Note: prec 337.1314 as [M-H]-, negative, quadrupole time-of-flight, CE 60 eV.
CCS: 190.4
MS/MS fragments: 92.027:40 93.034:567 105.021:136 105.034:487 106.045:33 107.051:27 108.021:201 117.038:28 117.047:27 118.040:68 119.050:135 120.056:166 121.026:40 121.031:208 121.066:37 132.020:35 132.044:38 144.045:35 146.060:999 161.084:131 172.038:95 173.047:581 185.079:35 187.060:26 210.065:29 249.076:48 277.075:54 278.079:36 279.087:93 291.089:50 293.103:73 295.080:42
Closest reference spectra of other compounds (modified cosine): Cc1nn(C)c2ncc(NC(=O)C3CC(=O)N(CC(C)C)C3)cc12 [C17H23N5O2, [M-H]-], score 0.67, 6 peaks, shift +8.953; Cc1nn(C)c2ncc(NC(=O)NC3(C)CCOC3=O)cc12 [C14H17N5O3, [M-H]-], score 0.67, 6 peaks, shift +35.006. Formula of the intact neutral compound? C18H18N4O3. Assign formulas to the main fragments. 173.047 C8H5N4O-, 121.031 C7H5O2-, 119.050 C8H7O-, 105.034 C7H5O-, 93.034 C6H5O-. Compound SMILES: O=C(Nc1cnc2c(c1)c(C)nn2C)c1ccc2c(c1)OCCCO2.
